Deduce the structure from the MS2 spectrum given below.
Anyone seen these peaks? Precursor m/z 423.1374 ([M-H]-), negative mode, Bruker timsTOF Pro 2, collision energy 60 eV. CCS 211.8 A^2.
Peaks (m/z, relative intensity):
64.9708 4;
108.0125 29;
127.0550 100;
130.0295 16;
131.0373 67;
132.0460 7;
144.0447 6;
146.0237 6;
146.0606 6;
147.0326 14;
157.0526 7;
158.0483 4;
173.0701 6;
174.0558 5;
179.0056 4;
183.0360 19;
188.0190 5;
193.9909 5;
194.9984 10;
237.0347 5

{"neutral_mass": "424.1457", "precursor_ion": "C23H23N2O4S-", "fragments": "183.0360 C8H9NO2S-; 131.0373 C8H5NO-; 130.0295 C8H4NO-; 127.0550 C10H7-; 108.0125 C2H6NO2S-", "formula": "C23H24N2O4S", "rdbe": "13", "groups": "amide; sulfonamide; benzene ring", "smiles": "CCNS(=O)(=O)c1cccc(C(=O)N2CC(OCc3cccc4ccccc34)C2)c1"}
